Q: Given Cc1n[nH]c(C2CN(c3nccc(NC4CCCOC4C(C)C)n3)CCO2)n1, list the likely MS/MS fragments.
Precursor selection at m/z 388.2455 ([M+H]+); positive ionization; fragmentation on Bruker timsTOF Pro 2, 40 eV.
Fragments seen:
Ion m/z      INTENSITY
137.0830     999
263.1877     794
388.2468     717
262.1420     429
291.1826     223
317.2086     80
127.1125     62
305.1980     43
165.0778     41
207.1248     34
191.1035     30
218.1155     24
109.1019     23
139.0990     23
137.0463     22
CCS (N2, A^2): 198.3
